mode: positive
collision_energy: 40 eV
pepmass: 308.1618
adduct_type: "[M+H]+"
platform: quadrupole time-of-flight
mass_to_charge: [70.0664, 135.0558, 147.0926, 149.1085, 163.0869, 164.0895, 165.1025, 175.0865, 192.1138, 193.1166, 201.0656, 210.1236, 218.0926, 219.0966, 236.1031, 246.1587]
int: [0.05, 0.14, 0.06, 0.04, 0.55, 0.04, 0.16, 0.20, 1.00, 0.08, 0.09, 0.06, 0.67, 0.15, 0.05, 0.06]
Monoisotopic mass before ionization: 307.1532. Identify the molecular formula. C15H21N3O4. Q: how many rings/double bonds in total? 7. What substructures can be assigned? carboxylic acid; carbamate; piperidine; imidazole. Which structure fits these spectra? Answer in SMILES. Cc1nc(C2CCCN(C(=O)OCC3CC3)C2)[nH]c1C(=O)O.
